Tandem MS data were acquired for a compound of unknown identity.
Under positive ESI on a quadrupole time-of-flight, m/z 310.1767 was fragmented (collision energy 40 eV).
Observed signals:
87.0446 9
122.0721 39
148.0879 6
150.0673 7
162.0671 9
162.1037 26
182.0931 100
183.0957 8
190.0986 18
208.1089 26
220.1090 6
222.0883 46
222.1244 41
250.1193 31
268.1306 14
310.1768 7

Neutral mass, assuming [M+H]+: 310.1767 - 1.0073 = 309.1694 Da.
Entry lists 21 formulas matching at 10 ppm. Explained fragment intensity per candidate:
C15H23N3O4 +1.8 ppm, 98%
C13H28NO5P -3.5 ppm, 98%
C14H28ClNO4 -4.1 ppm, 98%
C14H26F2NO2P +8.1 ppm, 100%
Equal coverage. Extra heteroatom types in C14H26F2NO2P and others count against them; C15H23N3O4 stands (+1.8 ppm, RDBE 6).
Subformula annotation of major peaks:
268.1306 C12H18N3O4+, loss of propene (C3H6)
250.1193 C12H16N3O3+, loss of C3H8O
222.1244 C11H16N3O2+, loss of C4H8O2
222.0883 C10H12N3O3+, loss of C5H12O
208.1089 C10H14N3O2+, loss of C5H10O2
190.0986 C10H12N3O+, loss of C5H12O3
182.0931 C8H12N3O2+, loss of C7H12O2
162.1037 C9H12N3+, loss of C6H12O4
122.0721 C6H8N3+, loss of C9H16O4
For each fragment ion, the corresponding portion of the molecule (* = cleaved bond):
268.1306 *OC1(c2nnc3n2CCC(C(=O)OC)C3)CCOC1
250.1193 *C1(c2nnc3n2CCC(C(=O)OC)C3)CCOC1
190.0986 *C1CCn2c(nnc2C2(*)CCOC2)C1
182.0931 *c1nnc2n1CCC(C(=O)OC)C2
Everything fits methyl 3-[3-(propan-2-yloxy)oxolan-3-yl]-5H,6H,7H,8H-[1,2,4]triazolo[4,3-a]pyridine-7-carboxylate, C15H23N3O4, SMILES C1c2nnc(C3(OC(C)C)CCOC3)n2CCC1C(=O)OC.
